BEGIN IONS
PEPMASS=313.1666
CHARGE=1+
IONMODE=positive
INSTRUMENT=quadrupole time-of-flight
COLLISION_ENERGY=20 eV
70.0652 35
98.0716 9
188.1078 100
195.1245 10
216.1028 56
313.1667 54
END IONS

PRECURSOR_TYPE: [M+H]+
Neutral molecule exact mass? 312.1586
Write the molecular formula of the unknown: C17H20N4O2
Annotated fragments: 216.1028 C13H14NO2+; 195.1245 C9H15N4O+; 188.1078 C12H14NO+; 98.0716 C4H8N3+; 70.0652 C4H8N+
In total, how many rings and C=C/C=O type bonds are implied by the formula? 10
Structure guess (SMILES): Cn1nccc1NC(=O)C1CCCN1C(=O)Cc1ccccc1
